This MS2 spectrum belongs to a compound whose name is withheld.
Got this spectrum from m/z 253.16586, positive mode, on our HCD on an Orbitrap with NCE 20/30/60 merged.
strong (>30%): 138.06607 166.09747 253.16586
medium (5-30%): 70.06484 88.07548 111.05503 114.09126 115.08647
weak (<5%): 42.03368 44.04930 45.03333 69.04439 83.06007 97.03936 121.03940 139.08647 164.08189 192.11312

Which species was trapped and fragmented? [M+H]+
Molecular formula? C12H20N4O2
Putative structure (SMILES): c1cnc(N2CCN(CCO)CC2)c(=O)n1CC
